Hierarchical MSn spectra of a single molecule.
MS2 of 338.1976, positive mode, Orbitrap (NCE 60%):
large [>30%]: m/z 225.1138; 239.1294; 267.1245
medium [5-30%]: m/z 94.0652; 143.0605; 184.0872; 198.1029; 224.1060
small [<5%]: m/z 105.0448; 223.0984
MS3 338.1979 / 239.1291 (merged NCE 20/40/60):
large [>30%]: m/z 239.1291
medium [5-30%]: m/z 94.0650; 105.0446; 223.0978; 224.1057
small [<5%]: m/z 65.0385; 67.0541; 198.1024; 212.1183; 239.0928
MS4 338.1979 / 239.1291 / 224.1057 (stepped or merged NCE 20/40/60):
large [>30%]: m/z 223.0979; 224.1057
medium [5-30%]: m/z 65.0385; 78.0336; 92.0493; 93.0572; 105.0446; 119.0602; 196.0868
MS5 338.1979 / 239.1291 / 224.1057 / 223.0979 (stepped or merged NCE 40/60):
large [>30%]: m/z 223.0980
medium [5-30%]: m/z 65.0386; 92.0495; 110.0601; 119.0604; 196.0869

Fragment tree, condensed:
C19H24N5O+, minus C5H9NO gives C14H15N4+, minus CH3 gives C13H12N4+, minus H gives C13H11N4+
How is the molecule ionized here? [M+H]+. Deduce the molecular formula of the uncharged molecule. C19H23N5O. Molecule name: 4-METHYL-2-(PYRIDIN-3-YL)-8-[2-(PYRROLIDIN-1-YL)ETHYL]-5H,6H,7H,8H-PYRIDO[2,3-D]PYRIMIDIN-7-ONE. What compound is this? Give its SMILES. c12c(C)nc(-c3cccnc3)nc1N(CCN1CCCC1)C(=O)CC2.
